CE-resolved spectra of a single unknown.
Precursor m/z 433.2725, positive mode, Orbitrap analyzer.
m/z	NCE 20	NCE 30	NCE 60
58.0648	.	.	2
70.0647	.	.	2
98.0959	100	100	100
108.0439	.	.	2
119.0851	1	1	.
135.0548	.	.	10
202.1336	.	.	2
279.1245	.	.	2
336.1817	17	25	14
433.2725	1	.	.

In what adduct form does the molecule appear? [M+H]+. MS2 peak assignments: 336.1817 C19H22N5O+; 98.0959 C6H12N+. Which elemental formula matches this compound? C25H32N6O. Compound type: Organoheterocyclic compounds > Diazinanes > Piperazines. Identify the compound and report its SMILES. n1ccc(-c2cnn(-c3ccc(N4CCN(C)CC4)cc3)c2)c(OCC2CCNCC2)c1. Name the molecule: MELK-8a.
